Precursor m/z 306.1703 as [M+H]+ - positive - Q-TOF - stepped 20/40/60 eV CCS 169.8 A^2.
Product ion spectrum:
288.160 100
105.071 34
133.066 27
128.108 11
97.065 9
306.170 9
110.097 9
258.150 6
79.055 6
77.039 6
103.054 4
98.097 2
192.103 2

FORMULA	C17H23NO4
SMILES	CN(CC1(O)CCOCC1)C(=O)C1COc2ccccc2C1
